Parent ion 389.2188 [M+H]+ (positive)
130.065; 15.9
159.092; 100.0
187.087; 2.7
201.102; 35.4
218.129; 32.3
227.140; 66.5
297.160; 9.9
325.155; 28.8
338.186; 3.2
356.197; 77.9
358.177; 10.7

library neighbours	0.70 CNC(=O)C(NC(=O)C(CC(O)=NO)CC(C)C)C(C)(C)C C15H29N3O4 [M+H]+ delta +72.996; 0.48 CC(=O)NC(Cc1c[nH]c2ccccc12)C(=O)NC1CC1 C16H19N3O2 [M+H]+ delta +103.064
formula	C20H28N4O4
fragments	356.197 C20H26N3O3+; 227.140 C11H19N2O3+; 159.092 C10H11N2+
class	Organic acids and derivatives > Carboxylic acids and derivatives > Amino acids, peptides, and analogues
smiles	ONC(=O)CC(CC(C)C)C(=O)NC(Cc1c[nH]c2ccccc12)C(=O)NC
name	Ilomastat
instrument	Orbitrap ID-X
collision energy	NCE 15%
